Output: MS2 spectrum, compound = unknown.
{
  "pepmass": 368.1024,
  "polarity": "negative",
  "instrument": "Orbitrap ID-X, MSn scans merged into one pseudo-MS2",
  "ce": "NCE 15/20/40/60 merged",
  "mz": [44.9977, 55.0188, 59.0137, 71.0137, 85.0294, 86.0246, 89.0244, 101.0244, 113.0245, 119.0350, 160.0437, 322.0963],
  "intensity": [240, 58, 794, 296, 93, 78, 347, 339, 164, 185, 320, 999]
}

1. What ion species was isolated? [M+HCOO]-
2. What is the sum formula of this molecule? C12H21NO7S
3. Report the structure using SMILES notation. CSC=CC(=O)NCCOC1OC(CO)C(O)C(O)C1O
4. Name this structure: Entadamide-a-beta-d-glucopyranoside
5. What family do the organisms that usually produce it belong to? Fabaceae
